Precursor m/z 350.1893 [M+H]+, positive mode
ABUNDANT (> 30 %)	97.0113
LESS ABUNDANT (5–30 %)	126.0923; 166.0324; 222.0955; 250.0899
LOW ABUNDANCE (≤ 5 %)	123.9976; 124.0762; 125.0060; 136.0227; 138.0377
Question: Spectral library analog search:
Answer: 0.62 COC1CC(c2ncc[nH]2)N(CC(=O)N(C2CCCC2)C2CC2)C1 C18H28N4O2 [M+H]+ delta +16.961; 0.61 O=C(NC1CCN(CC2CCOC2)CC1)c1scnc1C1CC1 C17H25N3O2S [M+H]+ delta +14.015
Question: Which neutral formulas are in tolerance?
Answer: C18H27N3O2S (-1.1 ppm), C20H28ClNO2 (+3.3 ppm), C23H24FNO (-6.2 ppm), C11H27F3N5O2P (-9.8 ppm); 39 CHNOPSFCl formulas within 10 ppm
Question: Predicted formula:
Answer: C18H27N3O2S
Question: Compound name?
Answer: rac-1-({5-[(4aR,7aS)-octahydrocyclopenta[b][1,4]oxazine-4-carbonyl]thiophen-2-yl}methyl)-4-methylpiperazine
Question: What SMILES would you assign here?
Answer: CN1CCN(Cc2ccc(C(=O)N3CCOC4CCCC43)s2)CC1
Question: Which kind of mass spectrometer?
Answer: Bruker timsTOF Pro 2
Question: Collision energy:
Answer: 40 eV
Question: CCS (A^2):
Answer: 193.5
